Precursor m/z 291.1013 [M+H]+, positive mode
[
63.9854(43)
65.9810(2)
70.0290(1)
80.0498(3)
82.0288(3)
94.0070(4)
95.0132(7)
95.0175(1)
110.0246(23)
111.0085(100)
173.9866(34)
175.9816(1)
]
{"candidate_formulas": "C17H16F2S (-0.2 ppm), C11H18N2O5S (+1.3 ppm), C14H23ClS2 (+3.6 ppm), C10H21F2O3PS (+8.0 ppm); 50 CHNOPSFCl formulas within 10 ppm", "formula": "C11H18N2O5S", "groups": "amide, alcohol, sulfonamide, furan", "smiles": "c1cc(S(=O)(=O)NC(C)(C)C)oc1C(=O)NCCO", "instrument": "Bruker timsTOF Pro 2", "collision_energy": "60 eV", "ccs": "171.8"}
